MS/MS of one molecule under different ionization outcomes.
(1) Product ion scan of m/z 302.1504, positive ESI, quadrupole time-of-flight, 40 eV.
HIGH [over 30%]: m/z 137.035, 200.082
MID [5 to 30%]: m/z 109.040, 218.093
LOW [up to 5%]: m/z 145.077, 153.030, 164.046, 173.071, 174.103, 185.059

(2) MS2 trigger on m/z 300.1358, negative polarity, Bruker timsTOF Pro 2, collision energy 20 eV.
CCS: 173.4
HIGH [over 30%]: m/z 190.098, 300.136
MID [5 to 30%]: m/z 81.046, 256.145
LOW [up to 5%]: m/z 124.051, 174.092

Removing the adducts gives 301.1431 from 302.1504 as [M+H]+; 301.1431 from 300.1358 as [M-H]-.
- What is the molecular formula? C16H19N3O3
- Exercise: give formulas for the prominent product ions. from the [M-H]- precursor, 256.145 C15H18N3O-; 190.098 C10H12N3O-; 174.092 C11H12NO-; 81.046 C4H5N2-
- Candidate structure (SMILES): Cn1ncc(C(=O)O)c1C(=O)N1CC2C3C=CC(C3)C2(C)C1
